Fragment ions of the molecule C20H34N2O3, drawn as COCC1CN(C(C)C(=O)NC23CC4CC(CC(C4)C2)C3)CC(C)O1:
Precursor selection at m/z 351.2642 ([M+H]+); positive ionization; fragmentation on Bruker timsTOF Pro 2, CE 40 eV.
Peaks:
  114.092|0.031
  127.099|0.031
  135.118|0.214
  140.108|0.067
  172.134|1.000
  351.265|0.030
Collision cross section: 195.6
